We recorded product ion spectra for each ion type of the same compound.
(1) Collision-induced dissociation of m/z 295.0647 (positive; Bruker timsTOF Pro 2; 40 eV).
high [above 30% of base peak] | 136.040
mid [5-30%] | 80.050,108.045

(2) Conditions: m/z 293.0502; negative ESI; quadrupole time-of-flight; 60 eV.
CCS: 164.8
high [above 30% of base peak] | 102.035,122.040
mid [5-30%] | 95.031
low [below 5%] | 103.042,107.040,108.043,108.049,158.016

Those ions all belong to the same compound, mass 294.0574 from 295.0647 as [M+H]+; 294.0575 from 293.0502 as [M-H]-.
FORMULA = C14H12ClFN2O2
FRAGMENTS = from the [M-H]- precursor, 158.016 C7H6ClFN-, 122.040 C7H5FN-, 103.042 C7H5N-, 102.035 C7H4N-, 95.031 C6H4F-
SMILES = Cc1ccc(C(=O)N(C)c2ccc(F)c(Cl)c2)c(=O)[nH]1
